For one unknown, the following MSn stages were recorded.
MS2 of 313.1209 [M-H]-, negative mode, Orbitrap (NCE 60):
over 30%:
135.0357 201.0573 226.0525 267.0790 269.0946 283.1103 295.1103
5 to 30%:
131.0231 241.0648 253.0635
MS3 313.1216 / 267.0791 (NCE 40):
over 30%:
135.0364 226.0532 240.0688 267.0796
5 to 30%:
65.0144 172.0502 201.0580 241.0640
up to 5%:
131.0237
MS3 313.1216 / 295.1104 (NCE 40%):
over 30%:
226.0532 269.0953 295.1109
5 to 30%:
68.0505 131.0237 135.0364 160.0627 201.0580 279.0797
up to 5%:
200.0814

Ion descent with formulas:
C15H14FN6O-, minus C2H6O gives C13H8FN6-
C15H14FN6O-, minus H2O gives C15H12FN6-
Question: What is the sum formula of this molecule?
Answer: C15H15FN6O
Question: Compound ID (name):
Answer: N-(4-fluorophenyl)-6-morpholino-9H-purin-2-amine
Question: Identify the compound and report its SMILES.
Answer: O1CCN(c2nc(Nc3ccc(F)cc3)nc3nc[nH]c23)CC1
